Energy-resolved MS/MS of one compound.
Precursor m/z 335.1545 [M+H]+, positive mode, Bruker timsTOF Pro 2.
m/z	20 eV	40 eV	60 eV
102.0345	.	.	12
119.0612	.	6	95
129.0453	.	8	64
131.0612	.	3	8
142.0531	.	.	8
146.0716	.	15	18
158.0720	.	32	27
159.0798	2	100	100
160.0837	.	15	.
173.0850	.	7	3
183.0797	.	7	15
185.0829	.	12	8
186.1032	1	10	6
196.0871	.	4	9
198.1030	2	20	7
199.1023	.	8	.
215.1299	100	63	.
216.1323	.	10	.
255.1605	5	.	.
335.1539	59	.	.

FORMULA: C16H22N4O2S
SMILES: CC(CS(C)(=O)=O)N(Cc1nc(N)c2ccccc2n1)C1CC1
